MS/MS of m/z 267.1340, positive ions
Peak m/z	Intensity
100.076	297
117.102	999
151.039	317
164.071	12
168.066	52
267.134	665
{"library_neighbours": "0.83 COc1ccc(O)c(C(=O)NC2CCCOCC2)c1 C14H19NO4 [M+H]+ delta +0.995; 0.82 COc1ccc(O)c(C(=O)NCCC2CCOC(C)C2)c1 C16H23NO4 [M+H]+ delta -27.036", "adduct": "[M+H]+", "formula": "C13H18N2O4", "precursor_ion": "C13H19N2O4+", "smiles": "COc1ccc(O)c(C(=O)NCC2CNCCO2)c1", "instrument": "Orbitrap ID-X", "collision_energy": "NCE 20%"}
